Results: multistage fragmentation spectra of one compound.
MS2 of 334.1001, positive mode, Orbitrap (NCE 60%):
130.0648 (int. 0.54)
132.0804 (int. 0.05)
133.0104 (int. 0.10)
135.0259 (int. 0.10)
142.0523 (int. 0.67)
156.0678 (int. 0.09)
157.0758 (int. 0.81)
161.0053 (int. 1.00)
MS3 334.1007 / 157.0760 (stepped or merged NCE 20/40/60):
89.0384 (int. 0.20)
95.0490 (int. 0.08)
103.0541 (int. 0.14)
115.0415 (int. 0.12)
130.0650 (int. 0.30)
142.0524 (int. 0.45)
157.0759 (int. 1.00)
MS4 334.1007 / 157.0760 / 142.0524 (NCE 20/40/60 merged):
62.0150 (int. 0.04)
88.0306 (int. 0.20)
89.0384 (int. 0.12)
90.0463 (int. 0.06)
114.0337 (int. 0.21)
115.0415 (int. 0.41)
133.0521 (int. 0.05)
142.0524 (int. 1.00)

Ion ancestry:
C19H16N3OS+, minus C9H7NOS gives C10H9N2+, minus CH3 gives C9H6N2+
- What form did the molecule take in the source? [M+H]+
- Assigned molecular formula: C19H15N3OS
- Best-matching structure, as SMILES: Cc1[nH]c2ccccc2c1C=NNC(=O)c1csc2ccccc12
